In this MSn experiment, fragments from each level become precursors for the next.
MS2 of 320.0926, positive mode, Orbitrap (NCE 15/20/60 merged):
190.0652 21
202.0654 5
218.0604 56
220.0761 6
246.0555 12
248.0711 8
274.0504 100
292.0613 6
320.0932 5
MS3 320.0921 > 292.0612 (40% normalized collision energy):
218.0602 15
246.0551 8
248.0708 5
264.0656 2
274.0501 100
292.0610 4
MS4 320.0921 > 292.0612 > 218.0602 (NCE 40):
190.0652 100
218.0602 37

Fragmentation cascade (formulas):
C19H14NO4+ -(C2H4)-> C17H10NO4+ -(C2H2O3)-> C15H8NO+
1. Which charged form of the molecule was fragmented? [M+H]+
2. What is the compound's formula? C19H13NO4
3. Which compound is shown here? NQDI-1
4. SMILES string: O=c1[nH]c2cccc3c2c(c1C(=O)OCC)-c1ccccc1C3=O
